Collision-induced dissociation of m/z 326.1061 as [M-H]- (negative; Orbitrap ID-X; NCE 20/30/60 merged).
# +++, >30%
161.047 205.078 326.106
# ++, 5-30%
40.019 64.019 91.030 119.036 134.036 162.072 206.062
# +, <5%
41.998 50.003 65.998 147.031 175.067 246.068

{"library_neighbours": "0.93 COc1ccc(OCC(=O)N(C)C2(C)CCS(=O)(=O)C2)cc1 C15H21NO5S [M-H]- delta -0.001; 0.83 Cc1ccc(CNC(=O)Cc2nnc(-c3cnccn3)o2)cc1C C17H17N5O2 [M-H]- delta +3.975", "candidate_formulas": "C16H14FN5O2 (+0.7 ppm), C10H19ClF5N3O (-0.9 ppm), C16H22FNOS2 (+2.1 ppm), C10H20Cl2FN7 (-2.3 ppm), C14H19FN3O3P (-4.4 ppm); 22 CHNOPSFCl formulas within 5 ppm", "formula": "C16H14FN5O2", "precursor_ion": "C16H13FN5O2-", "fragments": "162.072 C10H9FN-, 161.047 C7H5N4O-, 134.036 C6H4N3O-, 119.036 C5H3N4-, 64.019 C4H2N-", "diagnostic_ions": "41.998 = cyanate", "rdbe": "12", "groups": "amide; benzene ring; aryl fluoride", "smiles": "CC(NC(=O)Cc1nnc(-c2cnccn2)o1)c1ccc(F)cc1", "name": "N-[1-(4-FLUOROPHENYL)ETHYL]-2-[5-(PYRAZIN-2-YL)-1,3,4-OXADIAZOL-2-YL]ACETAMIDE"}
